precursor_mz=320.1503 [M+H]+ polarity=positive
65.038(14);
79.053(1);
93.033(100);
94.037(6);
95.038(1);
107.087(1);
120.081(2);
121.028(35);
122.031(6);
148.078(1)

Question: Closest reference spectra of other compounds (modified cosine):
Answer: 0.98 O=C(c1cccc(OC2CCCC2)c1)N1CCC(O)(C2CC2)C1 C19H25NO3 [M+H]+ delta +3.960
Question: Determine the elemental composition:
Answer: C17H21NO5
Question: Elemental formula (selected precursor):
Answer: C17H22NO5+
Question: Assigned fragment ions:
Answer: 121.028 C7H5O2+; 93.033 C6H5O+; 65.038 C5H5+
Question: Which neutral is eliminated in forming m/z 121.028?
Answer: C10H17NO3
Question: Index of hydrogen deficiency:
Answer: 8
Question: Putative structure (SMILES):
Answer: CC(C)=CCOc1cccc(C(=O)N2CCOCC2C(=O)O)c1
Question: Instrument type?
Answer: Bruker timsTOF Pro 2
Question: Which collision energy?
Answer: 60 eV
Question: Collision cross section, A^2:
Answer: 178.9
